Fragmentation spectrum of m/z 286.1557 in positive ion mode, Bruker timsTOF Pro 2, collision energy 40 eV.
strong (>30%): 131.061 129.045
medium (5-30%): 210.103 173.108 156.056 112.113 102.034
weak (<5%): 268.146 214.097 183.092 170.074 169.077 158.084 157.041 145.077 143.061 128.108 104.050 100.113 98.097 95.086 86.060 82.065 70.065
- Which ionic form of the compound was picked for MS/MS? [M+H]+
- State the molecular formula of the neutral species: C16H19N3O2
- Top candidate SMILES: CC1COC(C)(C)CN1C(=O)c1cnc2ccccc2n1
